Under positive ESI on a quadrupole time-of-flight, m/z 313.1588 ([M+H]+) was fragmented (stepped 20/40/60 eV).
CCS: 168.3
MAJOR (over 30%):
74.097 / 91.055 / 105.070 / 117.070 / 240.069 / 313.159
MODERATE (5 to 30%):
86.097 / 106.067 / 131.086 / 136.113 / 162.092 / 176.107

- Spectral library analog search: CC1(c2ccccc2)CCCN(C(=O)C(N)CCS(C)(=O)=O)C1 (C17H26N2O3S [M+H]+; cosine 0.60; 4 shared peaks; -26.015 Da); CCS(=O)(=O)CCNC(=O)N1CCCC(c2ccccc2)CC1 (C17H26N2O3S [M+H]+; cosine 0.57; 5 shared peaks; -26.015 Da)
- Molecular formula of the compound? C15H24N2O3S
- What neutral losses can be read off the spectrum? C4H11N (diethylamine) to 240.069
- Class-specific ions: 91.055 = benzyl/tropylium
- What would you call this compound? 2-(diethylsulfamoyl)-N-(3-phenylpropyl)acetamide
- SMILES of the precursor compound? CCN(CC)S(=O)(=O)CC(=O)NCCCc1ccccc1
